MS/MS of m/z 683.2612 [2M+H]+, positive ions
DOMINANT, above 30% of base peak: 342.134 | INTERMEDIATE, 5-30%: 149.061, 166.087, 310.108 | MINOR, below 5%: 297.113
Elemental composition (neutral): C19H19NO5
Compound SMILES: COC(=O)c1ccc(CNC(=O)Cc2ccc3c(c2)OCCO3)cc1
Title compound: methyl 4-{[2-(2,3-dihydro-1,4-benzodioxin-6-yl)acetamido]methyl}benzoate
Which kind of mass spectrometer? Bruker timsTOF Pro 2
CE: 40 eV
CCS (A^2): 254.8
